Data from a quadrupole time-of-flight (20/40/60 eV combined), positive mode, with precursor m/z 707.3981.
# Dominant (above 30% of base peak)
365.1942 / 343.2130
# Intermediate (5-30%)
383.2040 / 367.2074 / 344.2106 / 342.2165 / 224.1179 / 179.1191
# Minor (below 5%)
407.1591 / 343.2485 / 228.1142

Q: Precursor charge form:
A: [2M+Na]+
Q: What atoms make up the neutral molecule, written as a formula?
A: C19H26N4O2
Q: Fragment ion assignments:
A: 365.1942 C19H26N4NaO2+; 228.1142 C13H14N3O+
Q: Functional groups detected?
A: alcohol, urea, benzene ring, pyrazole
Q: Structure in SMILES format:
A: CC(C)n1nc(-c2ccccc2)cc1NC(=O)NC1CCCCC1O
